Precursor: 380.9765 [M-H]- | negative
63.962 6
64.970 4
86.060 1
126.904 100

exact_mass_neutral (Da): 381.9848. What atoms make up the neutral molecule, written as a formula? C11H15IN2O3S. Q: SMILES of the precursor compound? O=S(=O)(NCc1cccc(I)c1)N1CCOCC1. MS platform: Orbitrap ID-X. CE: 45% (normalized).
